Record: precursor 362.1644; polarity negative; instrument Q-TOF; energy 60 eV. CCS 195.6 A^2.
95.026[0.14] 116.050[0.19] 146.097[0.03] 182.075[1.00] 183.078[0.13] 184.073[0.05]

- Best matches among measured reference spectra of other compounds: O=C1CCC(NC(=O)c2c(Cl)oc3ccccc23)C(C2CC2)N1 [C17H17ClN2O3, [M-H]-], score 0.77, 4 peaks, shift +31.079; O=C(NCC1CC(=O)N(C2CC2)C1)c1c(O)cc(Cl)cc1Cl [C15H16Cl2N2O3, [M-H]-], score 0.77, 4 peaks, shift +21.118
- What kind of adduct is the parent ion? [M-H]-
- Candidate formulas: C19H26ClN3O2 (+0.9 ppm), C12H23ClFN9O (+5.1 ppm), C22H22FN3O (-8.3 ppm), C11H27ClFN5O5 (+8.8 ppm); 55 CHNOPSFCl formulas within 10 ppm
- Determine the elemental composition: C19H26ClN3O2
- Best-matching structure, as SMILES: C(=O)(CCCc1nc(C(C)C)no1)Nc1c(CC)ccc(Cl)c1CC
- Compound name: N-(3-chloro-2,6-diethylphenyl)-4-[3-(propan-2-yl)-1,2,4-oxadiazol-5-yl]butanamide
